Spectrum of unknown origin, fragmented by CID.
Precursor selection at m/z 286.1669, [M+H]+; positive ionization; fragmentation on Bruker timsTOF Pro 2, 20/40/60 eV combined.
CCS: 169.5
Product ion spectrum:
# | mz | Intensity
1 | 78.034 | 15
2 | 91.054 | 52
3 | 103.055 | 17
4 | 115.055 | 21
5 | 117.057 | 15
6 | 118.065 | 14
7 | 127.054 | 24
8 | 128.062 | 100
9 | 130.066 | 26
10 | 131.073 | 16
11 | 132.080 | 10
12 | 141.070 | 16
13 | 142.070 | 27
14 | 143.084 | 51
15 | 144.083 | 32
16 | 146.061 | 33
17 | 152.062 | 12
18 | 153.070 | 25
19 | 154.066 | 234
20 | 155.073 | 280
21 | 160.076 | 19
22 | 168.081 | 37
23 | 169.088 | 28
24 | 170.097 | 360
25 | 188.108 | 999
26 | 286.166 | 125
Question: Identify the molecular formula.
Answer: C15H19N5O
Question: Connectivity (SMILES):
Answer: Cc1ccc(N2CCCC2)c(C(=O)NCc2nnc[nH]2)c1
